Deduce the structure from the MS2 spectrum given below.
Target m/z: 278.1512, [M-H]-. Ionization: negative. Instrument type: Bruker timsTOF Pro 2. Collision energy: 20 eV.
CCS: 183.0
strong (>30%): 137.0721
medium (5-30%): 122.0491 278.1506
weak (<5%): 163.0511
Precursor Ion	C14H20N3O3-
Formula	C14H21N3O3
Rdbe	6
Smiles	Cc1cc(=O)n(C)cc1NC(=O)NC(C)C1CCCO1
